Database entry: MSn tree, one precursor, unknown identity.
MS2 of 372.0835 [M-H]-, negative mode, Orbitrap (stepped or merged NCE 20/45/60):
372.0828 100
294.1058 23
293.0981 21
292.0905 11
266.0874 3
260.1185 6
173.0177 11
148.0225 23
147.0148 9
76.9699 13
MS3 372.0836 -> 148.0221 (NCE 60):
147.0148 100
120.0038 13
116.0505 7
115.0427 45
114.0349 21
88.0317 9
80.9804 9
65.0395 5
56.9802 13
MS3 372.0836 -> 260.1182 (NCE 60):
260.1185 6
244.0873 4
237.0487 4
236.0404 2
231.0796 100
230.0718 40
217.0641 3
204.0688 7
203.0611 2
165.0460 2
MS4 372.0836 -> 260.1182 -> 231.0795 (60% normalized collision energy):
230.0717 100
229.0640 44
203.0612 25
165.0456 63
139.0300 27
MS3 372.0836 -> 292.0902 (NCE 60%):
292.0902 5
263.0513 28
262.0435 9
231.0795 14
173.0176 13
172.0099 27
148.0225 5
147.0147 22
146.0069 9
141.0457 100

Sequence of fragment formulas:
C18H18N3O2S2- -(CH4O2S)-> C17H14N3S-
{"formula": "C18H19N3O2S2", "smiles": "CCCc1cc(-c2nc(-c3ccc(NS(C)(=O)=O)cc3)cs2)ccn1"}
